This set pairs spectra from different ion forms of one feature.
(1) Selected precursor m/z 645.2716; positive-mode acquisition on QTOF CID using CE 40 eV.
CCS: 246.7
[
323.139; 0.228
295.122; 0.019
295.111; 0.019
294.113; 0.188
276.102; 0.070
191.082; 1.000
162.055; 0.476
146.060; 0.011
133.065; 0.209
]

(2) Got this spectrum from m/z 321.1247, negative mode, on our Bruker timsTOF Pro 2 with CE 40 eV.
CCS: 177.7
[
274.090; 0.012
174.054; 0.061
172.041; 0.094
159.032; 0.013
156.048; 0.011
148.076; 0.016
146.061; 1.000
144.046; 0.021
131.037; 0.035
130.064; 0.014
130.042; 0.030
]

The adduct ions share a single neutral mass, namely 322.1322 from 645.2716 as [2M+H]+, 322.1320 from 321.1247 as [M-H]-.
{"formula": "C19H18N2O3", "fragments": "from the [M-H]- precursor, 174.054 C10H8NO2-; 172.041 C10H6NO2-; 146.061 C9H8NO-; 131.037 C8H5NO-", "smiles": "O=C1NCC(C(=O)NC2c3ccccc3CC2O)c2ccccc21"}
